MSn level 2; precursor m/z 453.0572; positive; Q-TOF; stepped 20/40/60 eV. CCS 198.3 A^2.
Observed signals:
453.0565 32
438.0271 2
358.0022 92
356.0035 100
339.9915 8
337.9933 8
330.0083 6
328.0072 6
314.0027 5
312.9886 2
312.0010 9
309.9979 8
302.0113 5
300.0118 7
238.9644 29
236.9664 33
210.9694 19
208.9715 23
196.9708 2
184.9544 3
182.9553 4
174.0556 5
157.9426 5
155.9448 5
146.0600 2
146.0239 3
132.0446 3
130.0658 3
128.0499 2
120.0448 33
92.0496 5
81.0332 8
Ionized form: [M+H]+. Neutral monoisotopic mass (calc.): 452.0484. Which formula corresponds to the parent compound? C21H17BrN4O3. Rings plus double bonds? 15. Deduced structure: O=C(NCc1ccco1)c1ccccc1NCc1cc(=O)n2cc(Br)ccc2n1.
